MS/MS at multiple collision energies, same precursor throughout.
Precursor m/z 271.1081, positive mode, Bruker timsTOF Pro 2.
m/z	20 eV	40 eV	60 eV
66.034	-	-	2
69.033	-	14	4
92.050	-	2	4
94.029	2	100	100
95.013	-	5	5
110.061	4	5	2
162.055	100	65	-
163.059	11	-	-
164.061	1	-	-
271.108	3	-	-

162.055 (C9H8NO2+) rules the low-energy spectrum, and 94.029 (C5H4NO+) rules the high-energy one.
Adduct: [M+H]+
Formula: C15H14N2O3
Smiles: Cc1ccn(Cc2nc(-c3ccco3)oc2C)c(=O)c1
Name: 1-{[2-(furan-2-yl)-5-methyl-1,3-oxazol-4-yl]methyl}-4-methyl-1,2-dihydropyridin-2-one
